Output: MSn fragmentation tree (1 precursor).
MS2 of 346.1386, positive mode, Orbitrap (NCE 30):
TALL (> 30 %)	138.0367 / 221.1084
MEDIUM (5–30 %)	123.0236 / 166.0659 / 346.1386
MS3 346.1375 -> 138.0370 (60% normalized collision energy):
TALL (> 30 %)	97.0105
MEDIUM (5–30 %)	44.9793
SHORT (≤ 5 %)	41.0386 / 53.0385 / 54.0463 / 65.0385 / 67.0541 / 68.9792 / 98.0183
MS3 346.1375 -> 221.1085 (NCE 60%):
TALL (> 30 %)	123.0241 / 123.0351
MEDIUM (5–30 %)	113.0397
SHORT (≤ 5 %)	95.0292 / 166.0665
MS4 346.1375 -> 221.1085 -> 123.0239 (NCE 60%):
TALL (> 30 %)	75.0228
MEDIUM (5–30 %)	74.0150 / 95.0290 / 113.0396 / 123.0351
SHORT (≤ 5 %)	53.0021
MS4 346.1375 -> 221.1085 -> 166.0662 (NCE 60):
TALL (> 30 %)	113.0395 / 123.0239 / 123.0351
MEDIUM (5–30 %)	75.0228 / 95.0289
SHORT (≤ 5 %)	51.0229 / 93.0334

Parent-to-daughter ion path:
C18H21FN3OS+ -(C11H13FN2O)-> C7H8NS+
C18H21FN3OS+ -(C6H7NS)-> C12H14FN2O+ -(C5H10N2)-> C7H4FO+
C18H21FN3OS+ -(C6H7NS)-> C12H14FN2O+ -(C3H5N)-> C9H9FNO+
1. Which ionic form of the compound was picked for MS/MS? [M+H]+
2. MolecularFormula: C18H20FN3OS
3. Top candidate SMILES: c1(C(=O)N2CCN(Cc3nc(C4CC4)cs3)CC2)ccc(F)cc1
